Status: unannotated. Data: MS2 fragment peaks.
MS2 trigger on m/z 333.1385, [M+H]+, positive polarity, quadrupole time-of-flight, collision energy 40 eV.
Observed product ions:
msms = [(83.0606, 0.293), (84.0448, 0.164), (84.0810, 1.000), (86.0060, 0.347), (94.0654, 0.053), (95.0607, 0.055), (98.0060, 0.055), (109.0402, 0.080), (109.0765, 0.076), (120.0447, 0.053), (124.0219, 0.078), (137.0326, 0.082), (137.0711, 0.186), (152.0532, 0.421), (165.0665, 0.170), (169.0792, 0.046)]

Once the [M+H]+ adduct is accounted for, M = 333.1385 - 1.0073 = 332.1312 Da.
formula_candidates=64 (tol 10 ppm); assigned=C16H20N4O2S; error=+1.6 ppm; rdbe=9
Taking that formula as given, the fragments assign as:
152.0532 C8H10NS+, loss of C8H11N3O2
137.0711 C7H9N2O+, loss of C9H12N2OS
86.0060 C3H4NS+, loss of C13H17N3O2
84.0810 C5H10N+, loss of C11H11N3O2S; tetrahydropyridinium (piperidine type)
83.0606 C4H7N2+, loss of C12H14N2O2S
Fragmentation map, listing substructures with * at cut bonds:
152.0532 *CCCCC(*)c1nccs1
137.0711 *CCc1nc(C2CC2)no1
86.0060 *c1nccs1
84.0810 *C1CCCCN1*
ID: O=C(CCc1nc(C2CC2)no1)N1CCCCC1c1nccs1  FORMULA: C16H20N4O2S
Without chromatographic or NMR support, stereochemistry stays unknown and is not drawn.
